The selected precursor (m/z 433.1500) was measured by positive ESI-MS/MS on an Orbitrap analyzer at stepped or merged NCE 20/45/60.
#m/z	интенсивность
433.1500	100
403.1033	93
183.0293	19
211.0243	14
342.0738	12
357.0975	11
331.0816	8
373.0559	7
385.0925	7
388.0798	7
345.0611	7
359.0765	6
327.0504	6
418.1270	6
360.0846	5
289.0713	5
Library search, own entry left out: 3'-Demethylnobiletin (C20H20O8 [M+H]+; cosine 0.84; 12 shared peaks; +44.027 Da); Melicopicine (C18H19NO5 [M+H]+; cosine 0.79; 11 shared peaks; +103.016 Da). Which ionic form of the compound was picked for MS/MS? [M+H]+. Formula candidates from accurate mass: C17H28Cl2F6O (+1.3 ppm), C22H24O9 (+1.6 ppm), C13H26F5N2O6P (-5.0 ppm); 111 CHNOPSFCl formulas within 5 ppm. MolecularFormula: C22H24O9. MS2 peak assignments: 403.1033 C20H19O9+; 385.0925 C20H17O8+; 357.0975 C19H17O7+. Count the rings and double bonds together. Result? 11. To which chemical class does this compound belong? Phenylpropanoids and polyketides > Flavonoids > O-methylated flavonoids. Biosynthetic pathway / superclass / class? Shikimates and Phenylpropanoids; Flavonoids. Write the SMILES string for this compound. COc1cc(-c2oc3c(OC)c(OC)cc(OC)c3c(=O)c2OC)cc(OC)c1OC. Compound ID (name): Hibiscetin heptamethyl ether. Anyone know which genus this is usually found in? Murraya.
